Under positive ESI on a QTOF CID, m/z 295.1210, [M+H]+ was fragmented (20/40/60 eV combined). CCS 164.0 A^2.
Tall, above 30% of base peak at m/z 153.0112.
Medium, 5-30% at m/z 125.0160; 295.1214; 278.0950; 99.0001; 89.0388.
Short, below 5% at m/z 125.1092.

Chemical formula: C15H19ClN2O2. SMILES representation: Cc1ccc(C(=O)N2CCCC(CC(N)=O)C2)c(Cl)c1.
